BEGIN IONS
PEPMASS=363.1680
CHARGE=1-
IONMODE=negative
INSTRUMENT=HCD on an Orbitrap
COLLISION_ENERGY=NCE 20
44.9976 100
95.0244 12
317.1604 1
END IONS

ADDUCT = [M+HCOO]-
CANDIDATE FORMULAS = C9H22N10OS (-0.2 ppm), C16H22N4O3 (+1.9 ppm), C14H24F2N4S (+2.6 ppm), C14H27N2O4P (-3.3 ppm), C11H23ClN8O (+4.6 ppm); 12 CHNOPSFCl formulas within 5 ppm
FORMULA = C16H22N4O3
SMILES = CN1CC(C(=O)NC2CCC(Oc3ncccn3)CC2)CC1=O
